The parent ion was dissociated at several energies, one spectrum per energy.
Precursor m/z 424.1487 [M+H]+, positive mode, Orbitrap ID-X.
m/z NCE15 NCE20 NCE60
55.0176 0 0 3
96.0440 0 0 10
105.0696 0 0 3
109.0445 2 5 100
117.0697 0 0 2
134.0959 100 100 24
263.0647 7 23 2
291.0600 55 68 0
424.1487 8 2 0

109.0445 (C7H6F+) becomes the base peak at high energy, while 134.0959 (C9H12N+) holds that role at low energy.
Fragments: 291.0600 C14H12FN2O2S+; 263.0647 C13H12FN2OS+; 134.0959 C9H12N+; 109.0445 C7H6F+
Formula: C23H22FN3O2S
Smiles: Cc1[nH]c(SCc2ccccc2F)nc(=O)c1CC(=O)N1CCc2ccccc2C1
